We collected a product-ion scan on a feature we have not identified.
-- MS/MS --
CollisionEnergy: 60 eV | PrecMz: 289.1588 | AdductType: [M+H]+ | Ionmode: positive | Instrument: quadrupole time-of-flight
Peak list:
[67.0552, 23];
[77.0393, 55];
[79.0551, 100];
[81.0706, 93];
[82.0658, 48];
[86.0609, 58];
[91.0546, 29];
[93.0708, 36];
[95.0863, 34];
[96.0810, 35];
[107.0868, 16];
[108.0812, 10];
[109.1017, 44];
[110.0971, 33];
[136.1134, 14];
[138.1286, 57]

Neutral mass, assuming [M+H]+: 289.1588 - 1.0073 = 288.1515 Da.
Taking C13H24N2O3S from the 18 candidates at 10 ppm (+2.6 ppm error, RDBE 3).
Assigned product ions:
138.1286 C9H16N+, loss of C4H9NO3S
109.1017 C8H13+, loss of C5H12N2O3S
96.0810 C6H10N+, loss of C7H15NO3S
93.0708 C7H9+, loss of C6H16N2O3S
86.0609 C4H8NO+, loss of C9H17NO2S
82.0658 C5H8N+, loss of C8H17NO3S
81.0706 C6H9+, loss of C7H16N2O3S
79.0551 C6H7+, loss of C7H18N2O3S
77.0393 C6H5+, loss of C7H20N2O3S
Substructures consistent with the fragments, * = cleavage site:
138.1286 *N1CCC2(CCCCC2)C1
86.0609 *N1CCOCC1
81.0706 *C1(*)CCCCC1
79.0551 *C1(*)CCCCC1
This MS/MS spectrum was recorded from O=S(=O)(N1CCOCC1)N1CCC2(CCCCC2)C1, which has the formula C13H24N2O3S.
